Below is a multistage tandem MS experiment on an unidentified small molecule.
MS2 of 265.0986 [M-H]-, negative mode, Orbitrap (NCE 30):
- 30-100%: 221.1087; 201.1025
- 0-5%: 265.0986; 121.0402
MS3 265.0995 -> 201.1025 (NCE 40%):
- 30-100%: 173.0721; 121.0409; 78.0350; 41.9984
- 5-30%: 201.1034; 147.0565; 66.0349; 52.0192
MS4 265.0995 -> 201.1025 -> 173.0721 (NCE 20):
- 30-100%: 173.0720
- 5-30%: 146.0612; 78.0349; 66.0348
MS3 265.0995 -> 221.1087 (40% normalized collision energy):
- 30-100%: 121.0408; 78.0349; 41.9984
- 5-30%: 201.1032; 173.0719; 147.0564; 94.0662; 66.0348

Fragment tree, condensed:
C13H14FN2O3- -(CHFO2)-> C12H13N2O- -(C2H4)-> C10H9N2O-
C13H14FN2O3- -(CO2)-> C12H14FN2O-
Which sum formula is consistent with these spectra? C13H15FN2O3
In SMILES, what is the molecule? c1ncc(C(=O)NC2CCCCC2F)cc1C(=O)O
